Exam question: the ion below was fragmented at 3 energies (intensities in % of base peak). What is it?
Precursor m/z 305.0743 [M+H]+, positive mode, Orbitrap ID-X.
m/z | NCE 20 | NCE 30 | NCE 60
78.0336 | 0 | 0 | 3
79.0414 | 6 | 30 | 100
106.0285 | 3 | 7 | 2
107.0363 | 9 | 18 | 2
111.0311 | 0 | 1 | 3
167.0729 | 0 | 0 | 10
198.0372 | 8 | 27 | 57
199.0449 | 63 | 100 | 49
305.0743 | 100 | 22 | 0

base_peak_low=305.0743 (C18H13N2OS+); base_peak_high=79.0414 (C5H5N+)
fragments	199.0449 C12H9NS+, 198.0372 C12H8NS+, 167.0729 C12H9N+, 107.0363 C6H5NO+, 79.0414 C5H5N+
formula	C18H12N2OS
smiles	O=C(c1ccncc1)N1c2ccccc2Sc2ccccc21
